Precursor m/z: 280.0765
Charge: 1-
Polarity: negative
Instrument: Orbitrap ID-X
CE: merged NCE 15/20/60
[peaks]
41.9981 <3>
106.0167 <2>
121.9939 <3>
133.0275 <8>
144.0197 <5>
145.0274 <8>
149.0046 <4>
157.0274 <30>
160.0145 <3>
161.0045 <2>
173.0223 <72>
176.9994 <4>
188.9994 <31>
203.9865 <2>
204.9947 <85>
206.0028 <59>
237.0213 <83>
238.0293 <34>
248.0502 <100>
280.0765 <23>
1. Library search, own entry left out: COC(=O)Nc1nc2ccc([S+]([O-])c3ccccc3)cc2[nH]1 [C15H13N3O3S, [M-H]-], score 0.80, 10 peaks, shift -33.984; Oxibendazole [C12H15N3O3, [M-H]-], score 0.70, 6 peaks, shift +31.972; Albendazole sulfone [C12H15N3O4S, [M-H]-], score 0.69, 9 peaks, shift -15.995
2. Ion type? [M-H]-
3. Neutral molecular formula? C12H15N3O3S
4. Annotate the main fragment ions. 237.0213 C9H7N3O3S-, 206.0028 C8H4N3O2S-, 204.9947 C8H3N3O2S-, 188.9994 C8H3N3OS-, 173.0223 C8H3N3O2-, 157.0274 C8H3N3O-, 145.0274 C7H3N3O-, 144.0197 C7H2N3O-
5. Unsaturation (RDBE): 7
6. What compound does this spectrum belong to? Ricobendazole
7. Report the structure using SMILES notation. CCC[S+]([O-])c1ccc2nc(NC(=O)OC)[nH]c2c1
